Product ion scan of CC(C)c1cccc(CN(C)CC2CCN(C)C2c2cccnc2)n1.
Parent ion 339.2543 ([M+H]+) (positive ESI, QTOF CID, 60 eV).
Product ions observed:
#mz	RelativeIntensity
77.039	196
79.054	394
91.055	321
93.058	100
93.070	492
94.065	60
105.070	93
106.065	125
107.086	243
115.054	93
117.057	381
117.070	108
118.065	167
119.073	831
121.088	52
130.066	357
132.081	239
134.097	1000
136.112	65
177.139	144
